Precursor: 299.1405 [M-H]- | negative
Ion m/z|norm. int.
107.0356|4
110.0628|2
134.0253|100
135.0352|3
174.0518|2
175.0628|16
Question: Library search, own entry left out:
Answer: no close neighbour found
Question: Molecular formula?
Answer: C17H20N2O3
Question: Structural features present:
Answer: amide, benzene ring
Question: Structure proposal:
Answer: CC(C)c1cnc(COc2cccc(NC(=O)C3CC3)c2)o1
Question: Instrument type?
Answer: Bruker timsTOF Pro 2
Question: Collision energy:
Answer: 40 eV
Question: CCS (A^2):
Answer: 175.1
